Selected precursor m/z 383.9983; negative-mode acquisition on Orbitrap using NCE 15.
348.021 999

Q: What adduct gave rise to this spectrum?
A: [M+Cl]-
Q: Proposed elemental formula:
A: C11H16IN3O2
Q: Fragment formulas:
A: 348.021 C11H15IN3O2-
Q: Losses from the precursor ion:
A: ClH (hydrogen chloride) to 348.021
Q: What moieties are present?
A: carbamate, imidazole
Q: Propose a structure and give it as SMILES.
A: CC(C)(C)OC(=O)N1CCc2nc(I)[nH]c2C1
